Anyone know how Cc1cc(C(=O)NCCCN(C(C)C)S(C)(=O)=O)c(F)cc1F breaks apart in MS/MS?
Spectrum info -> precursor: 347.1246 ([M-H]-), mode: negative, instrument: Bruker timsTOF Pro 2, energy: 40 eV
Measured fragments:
intense, >30%: 107.0300; 127.0360
moderate, 5-30%: 136.0429
faint, <5%: 78.9849; 121.0265; 136.0397
